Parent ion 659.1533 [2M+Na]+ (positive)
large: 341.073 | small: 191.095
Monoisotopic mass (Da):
318.0827
Composition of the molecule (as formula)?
C13H13F3N2O4
Which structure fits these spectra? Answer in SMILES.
C1COC(C(=O)O)C1NC(=O)c1ccc(C(F)(F)F)nc1C
MS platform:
Bruker timsTOF Pro 2
Which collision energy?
20/40 eV combined
CCS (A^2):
238.6
